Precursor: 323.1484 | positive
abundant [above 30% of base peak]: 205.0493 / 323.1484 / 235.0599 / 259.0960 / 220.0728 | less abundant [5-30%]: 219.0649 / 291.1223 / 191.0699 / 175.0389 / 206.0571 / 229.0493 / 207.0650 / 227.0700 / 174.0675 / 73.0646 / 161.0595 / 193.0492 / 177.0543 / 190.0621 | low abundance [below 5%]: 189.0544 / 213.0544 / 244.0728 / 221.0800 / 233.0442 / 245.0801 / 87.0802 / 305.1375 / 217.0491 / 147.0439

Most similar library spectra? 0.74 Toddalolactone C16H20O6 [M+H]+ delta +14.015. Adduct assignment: [M+H]+. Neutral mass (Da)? 322.1416. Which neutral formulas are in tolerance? C11H15FN10O (-1.0 ppm), C17H22O6 (-1.6 ppm), C13H18F4N4O (-1.7 ppm), C10H22N6O4S (-3.7 ppm), C15H22ClF3N2 (-3.8 ppm); 17 CHNOPSFCl formulas within 5 ppm. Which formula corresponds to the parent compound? C17H22O6. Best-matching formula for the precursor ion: C17H23O6+. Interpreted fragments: 291.1223 C16H19O5+, 259.0960 C15H15O4+, 235.0599 C12H11O5+, 220.0728 C12H12O4+, 219.0649 C12H11O4+, 205.0493 C11H9O4+, 191.0699 C11H11O3+, 175.0389 C10H7O3+. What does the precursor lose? CH4O (methanol) to 291.1223. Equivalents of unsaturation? 7. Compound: 6-[(2S)-2-hydroxy-3-methoxy-3-methylbutyl]-5,7-dimethoxychromen-2-one. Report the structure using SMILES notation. COc1cc2oc(=O)ccc2c(OC)c1CC(O)C(C)(C)OC. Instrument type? Orbitrap ID-X. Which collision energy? NCE 45%.
